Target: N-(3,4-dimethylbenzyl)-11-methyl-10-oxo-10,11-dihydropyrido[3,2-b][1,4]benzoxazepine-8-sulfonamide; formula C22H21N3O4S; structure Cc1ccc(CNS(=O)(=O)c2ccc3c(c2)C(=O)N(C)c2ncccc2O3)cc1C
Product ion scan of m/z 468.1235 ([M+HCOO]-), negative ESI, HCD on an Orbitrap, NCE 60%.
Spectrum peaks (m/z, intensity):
strong (>30%): 63.9619 64.9698 147.0561 225.0671
medium (5-30%): 198.0664 199.0877 212.0594 239.0703 289.0292 422.1209
weak (<5%): 269.0574 304.0406
